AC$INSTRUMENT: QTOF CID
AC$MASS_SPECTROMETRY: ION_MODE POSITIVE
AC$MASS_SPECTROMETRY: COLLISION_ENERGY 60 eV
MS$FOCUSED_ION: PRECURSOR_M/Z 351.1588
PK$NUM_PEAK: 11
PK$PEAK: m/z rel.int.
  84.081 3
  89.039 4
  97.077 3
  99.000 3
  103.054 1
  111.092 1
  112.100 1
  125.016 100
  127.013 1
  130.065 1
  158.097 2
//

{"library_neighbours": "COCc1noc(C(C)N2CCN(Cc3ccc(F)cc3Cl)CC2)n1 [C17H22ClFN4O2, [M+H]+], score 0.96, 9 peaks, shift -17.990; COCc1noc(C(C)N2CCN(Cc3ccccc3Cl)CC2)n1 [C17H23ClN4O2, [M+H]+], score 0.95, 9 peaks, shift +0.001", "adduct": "[M+H]+", "candidate_formulas": "C17H23ClN4O2 (+1.6 ppm), C9H21F3N6O5 (-2.9 ppm), C17H25F3O2S (-3.5 ppm); 71 CHNOPSFCl formulas within 10 ppm", "formula": "C17H23ClN4O2", "fragments": "125.016 C7H6Cl+; 89.039 C7H5+", "diagnostic_ions": "125.016 = chlorobenzyl", "smiles": "C1CN(C(C)c2nc(COC)no2)CCN1Cc1ccc(Cl)cc1"}
